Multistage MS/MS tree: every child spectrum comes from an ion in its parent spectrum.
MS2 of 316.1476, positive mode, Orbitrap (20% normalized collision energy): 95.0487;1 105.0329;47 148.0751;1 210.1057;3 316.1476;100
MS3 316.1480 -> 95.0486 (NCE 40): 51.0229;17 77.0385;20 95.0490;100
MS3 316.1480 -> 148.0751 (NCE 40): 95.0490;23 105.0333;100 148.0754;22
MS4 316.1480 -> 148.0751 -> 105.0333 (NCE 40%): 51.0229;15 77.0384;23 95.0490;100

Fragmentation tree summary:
C17H22N3OS+ -(C8H12N2S)-> C9H10NO+ -(C2H5N)-> C7H5O+
What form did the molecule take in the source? [M+H]+
So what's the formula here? C17H21N3OS
Proposed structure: CC(C)c1cnc(N2CCN(C(=O)c3ccccc3)CC2)s1
